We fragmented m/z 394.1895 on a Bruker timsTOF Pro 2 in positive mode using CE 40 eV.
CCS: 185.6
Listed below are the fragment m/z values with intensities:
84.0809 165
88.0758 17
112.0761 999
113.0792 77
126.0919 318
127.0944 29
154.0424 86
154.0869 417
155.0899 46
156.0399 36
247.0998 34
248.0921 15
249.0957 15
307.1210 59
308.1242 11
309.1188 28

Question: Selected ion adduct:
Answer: [M+H]+
Question: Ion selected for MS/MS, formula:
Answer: C20H29ClN3O3+
Question: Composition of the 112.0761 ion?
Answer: C6H10NO+
Question: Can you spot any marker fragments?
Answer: 84.0809 = tetrahydropyridinium (piperidine type)
Question: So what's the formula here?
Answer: C20H28ClN3O3
Question: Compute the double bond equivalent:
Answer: 8
Question: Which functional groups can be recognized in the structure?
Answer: amide; tertiary amine; benzene ring; piperidine; morpholine; aryl chloride
Question: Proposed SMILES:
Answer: CC(=O)N1CCCC(C(=O)NCC(c2ccccc2Cl)N2CCOCC2)C1
